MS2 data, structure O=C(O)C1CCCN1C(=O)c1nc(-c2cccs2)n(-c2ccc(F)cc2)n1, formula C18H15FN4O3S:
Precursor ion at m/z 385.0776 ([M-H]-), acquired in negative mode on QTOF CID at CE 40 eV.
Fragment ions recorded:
82.996 11 = C4H3S-
107.992 3
135.037 15
210.046 6
211.045 6
244.035 100 = C12H7FN3S-
315.072 6 = C15H12FN4OS-
CCS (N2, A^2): 197.7
